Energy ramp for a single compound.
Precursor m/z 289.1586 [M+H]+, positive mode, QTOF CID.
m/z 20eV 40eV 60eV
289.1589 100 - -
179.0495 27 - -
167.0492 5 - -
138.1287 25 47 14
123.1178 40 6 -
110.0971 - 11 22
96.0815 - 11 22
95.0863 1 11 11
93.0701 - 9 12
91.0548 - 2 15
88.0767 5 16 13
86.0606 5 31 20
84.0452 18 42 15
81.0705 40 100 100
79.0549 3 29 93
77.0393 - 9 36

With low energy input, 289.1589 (C13H25N2O3S+) is the prominent product ion; with high energy input, 81.0705 (C6H9+) is.
Q: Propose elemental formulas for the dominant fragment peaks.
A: 138.1287 C9H16N+; 123.1178 C9H15+; 110.0971 C7H12N+; 96.0815 C6H10N+; 95.0863 C7H11+; 93.0701 C7H9+; 91.0548 C7H7+; 88.0767 C4H10NO+
Q: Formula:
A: C13H24N2O3S
Q: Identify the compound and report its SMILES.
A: O=S(=O)(N1CCOCC1)N1CCCC1C1CCCC1
Q: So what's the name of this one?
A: 4-[(2-cyclopentylpyrrolidin-1-yl)sulfonyl]morpholine
